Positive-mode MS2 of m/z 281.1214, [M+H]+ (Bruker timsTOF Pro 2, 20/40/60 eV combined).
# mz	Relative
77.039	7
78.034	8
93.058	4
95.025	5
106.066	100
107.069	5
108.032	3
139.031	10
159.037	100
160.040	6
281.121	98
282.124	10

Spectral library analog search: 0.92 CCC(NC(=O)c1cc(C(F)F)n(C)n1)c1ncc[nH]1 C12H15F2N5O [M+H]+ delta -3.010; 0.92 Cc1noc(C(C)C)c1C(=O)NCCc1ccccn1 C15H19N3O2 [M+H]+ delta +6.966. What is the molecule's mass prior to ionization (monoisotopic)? 280.1136. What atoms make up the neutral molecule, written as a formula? C13H14F2N4O. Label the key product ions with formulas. 159.037 C6H5F2N2O+; 139.031 C6H4FN2O+; 78.034 C5H4N+. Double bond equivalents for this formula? 8. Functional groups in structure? amide; pyridine; pyrazole. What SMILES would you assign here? O=C(NCCc1cccnc1)c1ccn(CC(F)F)n1.
